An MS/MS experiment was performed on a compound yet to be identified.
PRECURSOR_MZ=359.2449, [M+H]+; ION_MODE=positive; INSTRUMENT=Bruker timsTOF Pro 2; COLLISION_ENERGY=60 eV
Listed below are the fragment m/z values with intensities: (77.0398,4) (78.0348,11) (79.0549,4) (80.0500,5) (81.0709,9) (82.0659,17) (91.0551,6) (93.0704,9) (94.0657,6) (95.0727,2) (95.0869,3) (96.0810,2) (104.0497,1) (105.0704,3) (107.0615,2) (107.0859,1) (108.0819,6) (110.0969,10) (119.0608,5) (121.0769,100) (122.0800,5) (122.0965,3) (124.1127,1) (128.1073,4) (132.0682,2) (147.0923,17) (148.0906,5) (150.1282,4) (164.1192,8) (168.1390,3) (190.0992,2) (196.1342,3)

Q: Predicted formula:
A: C20H30N4O2
Q: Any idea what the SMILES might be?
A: O=C(C1CCOC1CC1CCNCC1)N1CCN(c2ccccn2)CC1
